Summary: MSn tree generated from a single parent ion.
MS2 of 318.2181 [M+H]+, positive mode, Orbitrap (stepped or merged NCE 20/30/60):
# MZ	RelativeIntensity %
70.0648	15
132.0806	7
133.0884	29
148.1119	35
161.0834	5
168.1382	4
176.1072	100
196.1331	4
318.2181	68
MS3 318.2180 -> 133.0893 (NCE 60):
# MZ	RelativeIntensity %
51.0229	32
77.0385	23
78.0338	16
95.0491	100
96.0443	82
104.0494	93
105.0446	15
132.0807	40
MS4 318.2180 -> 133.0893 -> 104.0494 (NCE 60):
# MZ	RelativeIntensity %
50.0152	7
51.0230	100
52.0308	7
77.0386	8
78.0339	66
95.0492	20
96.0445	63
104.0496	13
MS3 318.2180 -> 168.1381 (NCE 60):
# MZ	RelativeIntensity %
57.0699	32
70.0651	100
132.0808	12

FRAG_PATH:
C18H28N3O2+ -(C9H17N2O2)-> C9H11N+ -(C2H5)-> C7H6N+
MolecularFormula: C18H27N3O2
Report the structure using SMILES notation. CCc1nc(C(C)C)ccc1C(=O)N1CCCN(C(C)=O)CC1
